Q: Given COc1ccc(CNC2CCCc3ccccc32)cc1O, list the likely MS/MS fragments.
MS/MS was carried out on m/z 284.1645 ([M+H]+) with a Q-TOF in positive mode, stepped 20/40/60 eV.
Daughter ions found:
abundant (above 30% of base peak): [77.039 [C6H5+]	91.055 [C7H7+]	119.086 [C9H11+]	147.081 [C10H11O+]	164.108 [C10H14NO+]	284.165 [C18H22NO2+]]
less abundant (5-30%): [117.071 [C9H9+]	132.058 [C9H8O+]]
